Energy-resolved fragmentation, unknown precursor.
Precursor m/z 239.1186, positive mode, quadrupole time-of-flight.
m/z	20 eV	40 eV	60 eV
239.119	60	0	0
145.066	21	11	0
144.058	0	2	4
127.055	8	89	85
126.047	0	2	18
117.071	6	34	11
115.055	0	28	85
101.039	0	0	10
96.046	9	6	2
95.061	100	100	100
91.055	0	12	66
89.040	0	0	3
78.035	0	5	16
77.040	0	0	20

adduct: [M+H]+
fragments: 145.066 C10H9O+, 127.055 C10H7+, 126.047 C10H6+, 117.071 C9H9+, 115.055 C9H7+, 95.061 C5H7N2+, 91.055 C7H7+, 78.035 C5H4N+
formula: C15H14N2O
smiles: O=C(Nc1ccncc1)C1CC1c1ccccc1
name: (1R,2R)-2-phenyl-N-(pyridin-4-yl)cyclopropane-1-carboxamide
